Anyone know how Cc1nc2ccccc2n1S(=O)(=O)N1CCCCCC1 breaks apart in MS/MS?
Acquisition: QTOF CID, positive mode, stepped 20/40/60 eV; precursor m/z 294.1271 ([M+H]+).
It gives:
+++, > 30 %: [98.0968 [C6H12N+], 162.0588 [C6H12NO2S+], 294.1273 [C14H20N3O2S+]]
++, 5–30 %: [70.0655 [C4H8N+], 96.0809 [C6H10N+], 131.0607 [C8H7N2+], 132.0682 [C8H8N2+]]
+, ≤ 5 %: [164.0551]
